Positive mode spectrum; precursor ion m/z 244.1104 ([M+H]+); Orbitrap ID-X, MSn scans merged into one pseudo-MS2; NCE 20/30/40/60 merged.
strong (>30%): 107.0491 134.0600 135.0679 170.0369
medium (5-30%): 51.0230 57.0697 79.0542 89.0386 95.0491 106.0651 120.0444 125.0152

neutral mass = 243.1026
candidate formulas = C5H18ClN7S (-0.7 ppm), C12H18ClNO2 (+2.1 ppm), C11H18NO3P (+2.9 ppm); 8 CHNOPSFCl formulas within 5 ppm
formula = C12H18ClNO2
fragments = 170.0369 C8H9ClNO+, 135.0679 C8H9NO+, 134.0600 C8H8NO+, 107.0491 C7H7O+, 106.0651 C7H8N+
diagnostic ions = 125.0152 = chlorobenzyl, 57.0697 = butyl cation
smiles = CC(C)(C)NCC(O)c1ccc(O)cc1Cl
name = Hoku-81
